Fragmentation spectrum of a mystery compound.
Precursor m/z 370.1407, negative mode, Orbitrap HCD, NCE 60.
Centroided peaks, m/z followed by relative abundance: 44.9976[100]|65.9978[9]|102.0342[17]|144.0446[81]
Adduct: [M+HCOO]-
Neutral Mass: 325.1426
Precursor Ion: C19H20N3O5-
Formula: C18H19N3O3
Rdbe: 11
Groups: amide, alcohol, benzene ring
Smiles: c1(C(=O)NCCC(O)c2cccn2C)cc(-c2ccccc2)on1
